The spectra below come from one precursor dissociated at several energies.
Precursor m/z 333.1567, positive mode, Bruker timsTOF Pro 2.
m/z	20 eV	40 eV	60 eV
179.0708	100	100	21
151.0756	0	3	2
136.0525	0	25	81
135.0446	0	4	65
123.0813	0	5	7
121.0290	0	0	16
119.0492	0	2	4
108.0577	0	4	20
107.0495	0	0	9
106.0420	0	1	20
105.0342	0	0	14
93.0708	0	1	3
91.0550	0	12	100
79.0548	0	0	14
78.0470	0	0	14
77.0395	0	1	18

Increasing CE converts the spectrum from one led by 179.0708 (C10H11O3+) to one led by 91.0550 (C7H7+).
Which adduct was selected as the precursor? [M+H]+. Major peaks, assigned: 179.0708 C10H11O3+, 136.0525 C6H6N3O+, 135.0446 C8H7O2+, 105.0342 C7H5O+, 91.0550 C7H7+, 77.0395 C6H5+. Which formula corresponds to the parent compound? C16H20N4O4. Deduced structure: COc1ccc(C(=O)NC2CCOC2c2ncn[nH]2)c(C)c1OC.
